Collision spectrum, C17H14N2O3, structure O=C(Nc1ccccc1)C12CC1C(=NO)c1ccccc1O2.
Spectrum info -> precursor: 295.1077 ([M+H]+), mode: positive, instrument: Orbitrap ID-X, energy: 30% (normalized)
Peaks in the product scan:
(92.049, 14)
(120.044, 56)
(130.065, 88)
(131.049, 92)
(132.044, 33)
(144.057, 10)
(158.060, 100)
(159.068, 92)
(174.055, 26)
(176.071, 69)
(202.050, 10)
(249.103, 11)
